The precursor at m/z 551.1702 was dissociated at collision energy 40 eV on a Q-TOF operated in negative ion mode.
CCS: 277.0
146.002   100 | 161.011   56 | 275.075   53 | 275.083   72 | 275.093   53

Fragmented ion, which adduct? [2M-H]-
Formula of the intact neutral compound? C9H16N4O4S
Parent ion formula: C18H31N8O8S2-
What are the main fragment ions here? 146.002 C3H4N3O2S-
Groups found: carboxylic acid; sulfonamide
Deduced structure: CC(C)CC(NS(=O)(=O)c1cnn(C)n1)C(=O)O
